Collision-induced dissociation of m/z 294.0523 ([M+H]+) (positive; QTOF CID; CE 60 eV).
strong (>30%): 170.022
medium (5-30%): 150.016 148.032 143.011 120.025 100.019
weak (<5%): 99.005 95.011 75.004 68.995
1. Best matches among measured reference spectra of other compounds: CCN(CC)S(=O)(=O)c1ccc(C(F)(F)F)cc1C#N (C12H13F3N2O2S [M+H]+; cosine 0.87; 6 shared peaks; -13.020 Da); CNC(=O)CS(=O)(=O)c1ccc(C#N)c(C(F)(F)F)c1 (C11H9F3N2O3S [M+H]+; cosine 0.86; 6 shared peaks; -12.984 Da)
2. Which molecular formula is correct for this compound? C10H10F3N3O2S
3. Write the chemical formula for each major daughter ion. 170.022 C8H3F3N+, 143.011 C7H2F3+
4. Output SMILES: N#Cc1ccc(S(=O)(=O)NCCN)cc1C(F)(F)F
